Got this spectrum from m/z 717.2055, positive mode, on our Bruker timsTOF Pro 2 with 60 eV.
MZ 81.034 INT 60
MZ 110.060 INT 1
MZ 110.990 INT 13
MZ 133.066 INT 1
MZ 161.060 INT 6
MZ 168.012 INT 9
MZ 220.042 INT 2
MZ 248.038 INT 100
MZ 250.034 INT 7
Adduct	[2M+H]+
Formula	C18H18N2O4S
Precursor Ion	C36H37N4O8S2+
Smiles	CN(Cc1ccco1)C(=O)c1ccc(C(=O)N(C)Cc2ccco2)s1
